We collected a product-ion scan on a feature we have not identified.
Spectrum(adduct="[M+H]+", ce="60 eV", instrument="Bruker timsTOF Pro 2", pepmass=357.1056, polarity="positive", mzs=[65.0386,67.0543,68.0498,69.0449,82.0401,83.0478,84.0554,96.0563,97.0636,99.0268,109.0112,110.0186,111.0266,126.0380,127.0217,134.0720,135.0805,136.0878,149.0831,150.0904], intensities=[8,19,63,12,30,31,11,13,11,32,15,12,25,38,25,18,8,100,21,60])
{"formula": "C14H20N4O3S2", "groups": "methoxy; sulfonamide; thiophene", "smiles": "COCc1nc2n(n1)CCCC2NS(=O)(=O)c1cc(C)c(C)s1"}
